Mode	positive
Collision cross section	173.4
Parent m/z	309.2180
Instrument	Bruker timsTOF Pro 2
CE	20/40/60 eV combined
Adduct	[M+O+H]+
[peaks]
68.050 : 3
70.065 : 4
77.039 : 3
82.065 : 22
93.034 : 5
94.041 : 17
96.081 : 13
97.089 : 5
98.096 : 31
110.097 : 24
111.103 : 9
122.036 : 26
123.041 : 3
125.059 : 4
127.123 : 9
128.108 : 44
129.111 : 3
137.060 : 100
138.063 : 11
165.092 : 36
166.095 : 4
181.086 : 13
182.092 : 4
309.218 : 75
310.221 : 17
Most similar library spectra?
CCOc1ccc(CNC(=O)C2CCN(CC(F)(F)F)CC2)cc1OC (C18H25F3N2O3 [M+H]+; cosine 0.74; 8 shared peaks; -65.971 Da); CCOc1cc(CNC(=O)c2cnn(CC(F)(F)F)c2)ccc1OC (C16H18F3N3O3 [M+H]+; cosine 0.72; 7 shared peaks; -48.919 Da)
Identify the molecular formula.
C17H28N2O2
Key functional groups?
methoxy, secondary amine, tertiary amine, benzene ring, pyrrolidine
Structure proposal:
CCOc1ccc(CNCC2CCN(CC)C2)cc1OC
Compound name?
[(4-ethoxy-3-methoxyphenyl)methyl][(1-ethylpyrrolidin-3-yl)methyl]amine
